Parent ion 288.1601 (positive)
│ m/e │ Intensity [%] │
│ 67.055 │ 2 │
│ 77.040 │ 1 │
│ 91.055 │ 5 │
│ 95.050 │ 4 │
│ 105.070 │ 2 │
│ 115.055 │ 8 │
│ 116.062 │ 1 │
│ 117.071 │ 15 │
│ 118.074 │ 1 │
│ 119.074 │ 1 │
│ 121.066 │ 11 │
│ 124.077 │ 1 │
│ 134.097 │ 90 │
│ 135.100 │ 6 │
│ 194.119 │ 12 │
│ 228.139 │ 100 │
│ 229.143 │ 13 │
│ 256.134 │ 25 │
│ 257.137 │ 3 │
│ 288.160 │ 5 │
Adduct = [M+H]+
Formula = C17H21NO3
Fragments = 256.134 C16H18NO2+; 228.139 C15H18NO+; 134.097 C9H12N+
Smiles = COC(=O)C(C)(CNC(=O)C1CC=CC1)c1ccccc1
Name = methyl 3-[(cyclopent-3-en-1-yl)formamido]-2-methyl-2-phenylpropanoate
Instrument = Bruker timsTOF Pro 2
Collision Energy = 20/40/60 eV combined
Ccs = 163.5
